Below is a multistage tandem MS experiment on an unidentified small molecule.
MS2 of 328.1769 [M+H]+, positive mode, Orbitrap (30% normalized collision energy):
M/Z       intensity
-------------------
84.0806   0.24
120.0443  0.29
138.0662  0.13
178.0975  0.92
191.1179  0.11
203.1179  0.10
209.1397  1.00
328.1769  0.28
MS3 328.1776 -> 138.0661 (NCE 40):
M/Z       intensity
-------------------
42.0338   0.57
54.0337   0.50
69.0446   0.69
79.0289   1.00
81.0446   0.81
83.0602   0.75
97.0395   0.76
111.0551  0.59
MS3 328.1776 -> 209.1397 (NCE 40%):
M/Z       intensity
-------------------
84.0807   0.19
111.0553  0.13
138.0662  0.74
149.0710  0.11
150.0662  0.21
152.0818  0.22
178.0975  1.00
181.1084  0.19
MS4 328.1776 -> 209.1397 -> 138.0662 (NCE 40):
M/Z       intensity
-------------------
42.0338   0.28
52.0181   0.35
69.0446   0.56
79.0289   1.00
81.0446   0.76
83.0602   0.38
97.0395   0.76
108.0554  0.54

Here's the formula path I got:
C17H22N5O2+ -(C11H14N2O)-> C6H8N3O+
C17H22N5O2+ -(C7H5NO)-> C10H17N4O+ -(C4H9N)-> C6H8N3O+
1. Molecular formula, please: C17H21N5O2
2. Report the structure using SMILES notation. COc1nccnc1N1CCC(N(C)C(=O)Cc2cccnc2)C1
